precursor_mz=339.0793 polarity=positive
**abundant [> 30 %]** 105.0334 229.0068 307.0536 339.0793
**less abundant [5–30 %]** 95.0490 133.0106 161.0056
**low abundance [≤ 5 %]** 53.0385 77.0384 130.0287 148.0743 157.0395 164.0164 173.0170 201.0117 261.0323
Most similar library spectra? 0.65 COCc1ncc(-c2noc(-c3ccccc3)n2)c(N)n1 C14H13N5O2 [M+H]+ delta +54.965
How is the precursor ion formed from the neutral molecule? [M+H]+
If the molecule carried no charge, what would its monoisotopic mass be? 338.0725
Formulas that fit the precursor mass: C15H18ClF3OS (+0.4 ppm), C21H10F4 (+0.5 ppm), C18H14N2O3S (-1.4 ppm), C15H15FN2O4S (-4.8 ppm); 53 CHNOPSFCl formulas within 5 ppm
Neutral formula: C18H14N2O3S
Which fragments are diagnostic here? 105.0334 = benzoyl; 77.0384 = phenyl
Putative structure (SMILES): COC(=O)Nc1nc(-c2ccccc2)c(C(=O)c2ccccc2)s1
Which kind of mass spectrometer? Orbitrap ID-X
Which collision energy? NCE 20/45/60 merged
